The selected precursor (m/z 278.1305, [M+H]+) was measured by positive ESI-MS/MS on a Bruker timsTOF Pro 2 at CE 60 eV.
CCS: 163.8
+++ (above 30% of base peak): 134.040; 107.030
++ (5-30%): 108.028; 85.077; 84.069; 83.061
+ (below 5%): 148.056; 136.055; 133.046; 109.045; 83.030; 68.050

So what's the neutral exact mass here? 277.1227
Assign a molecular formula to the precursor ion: C14H17FN3O2+
Write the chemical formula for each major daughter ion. 134.040 C8H5FN+; 107.030 C7H4F+; 85.077 C4H9N2+
Annotation, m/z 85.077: C4H9N2+
Product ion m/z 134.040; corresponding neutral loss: C6H12N2O2
What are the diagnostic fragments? 109.045 = fluorobenzyl
Which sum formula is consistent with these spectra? C14H16FN3O2
RDBE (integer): 8
Groups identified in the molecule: amide; alcohol; tertiary amine; nitrile; benzene ring; piperazine; aryl fluoride
Any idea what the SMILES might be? C(#N)c1ccc(F)cc1CN1CCN(C(=O)CO)CC1
